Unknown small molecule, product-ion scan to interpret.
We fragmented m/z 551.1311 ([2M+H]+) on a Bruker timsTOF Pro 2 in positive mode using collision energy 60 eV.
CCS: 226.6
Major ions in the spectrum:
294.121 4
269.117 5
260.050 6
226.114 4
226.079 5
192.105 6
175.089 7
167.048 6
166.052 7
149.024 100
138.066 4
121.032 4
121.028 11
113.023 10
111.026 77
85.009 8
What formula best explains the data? C14H13NO3S. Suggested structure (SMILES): c1cscc1CCNC(=O)c1cccc(C(=O)O)c1.
